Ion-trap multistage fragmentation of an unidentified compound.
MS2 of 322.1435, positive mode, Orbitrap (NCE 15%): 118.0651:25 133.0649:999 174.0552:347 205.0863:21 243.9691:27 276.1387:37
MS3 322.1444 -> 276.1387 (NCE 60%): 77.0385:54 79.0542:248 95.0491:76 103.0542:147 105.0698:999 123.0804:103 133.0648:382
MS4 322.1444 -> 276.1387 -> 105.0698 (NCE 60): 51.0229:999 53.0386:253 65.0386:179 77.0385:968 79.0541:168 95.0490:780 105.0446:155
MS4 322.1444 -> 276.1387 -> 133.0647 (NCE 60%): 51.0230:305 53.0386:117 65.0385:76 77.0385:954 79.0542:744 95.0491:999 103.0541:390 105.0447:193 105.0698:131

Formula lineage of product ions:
C20H20NO3+ -(CH2O2)-> C19H18NO+ -(C11H9NO)-> C8H9+
C20H20NO3+ -(CH2O2)-> C19H18NO+ -(C10H9N)-> C9H9O+
How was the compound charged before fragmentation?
[M+H]+
Give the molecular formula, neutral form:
C20H19NO3
Proposed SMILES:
Cc1ccc(C(=O)CC(C(=O)O)c2c[nH]c3ccccc23)c(C)c1
Known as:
Auxinole
